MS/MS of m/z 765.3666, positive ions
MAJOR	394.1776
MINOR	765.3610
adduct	[2M+Na]+
neutral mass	371.1885
formula	C25H25NO2
fragments	394.1776 C25H25NNaO2+
instrument	Bruker timsTOF Pro 2
collision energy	20 eV
ccs	280.3
